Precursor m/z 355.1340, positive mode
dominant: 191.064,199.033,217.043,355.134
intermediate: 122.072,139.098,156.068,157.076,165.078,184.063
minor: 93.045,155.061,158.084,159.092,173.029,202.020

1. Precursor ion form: [M+H]+
2. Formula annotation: C17H18N6OS
3. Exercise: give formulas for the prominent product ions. 217.043 C11H9N2OS+, 199.033 C11H7N2S+, 191.064 C10H11N2S+
4. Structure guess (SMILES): Cc1cc(-c2ncccc2NC(=O)NC2CCc3ncnn3C2)cs1
5. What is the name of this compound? 1-[2-(5-methylthiophen-3-yl)pyridin-3-yl]-3-{5H,6H,7H,8H-[1,2,4]triazolo[1,5-a]pyridin-6-yl}urea
6. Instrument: Bruker timsTOF Pro 2
7. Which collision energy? stepped 20/40/60 eV
8. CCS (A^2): 184.5
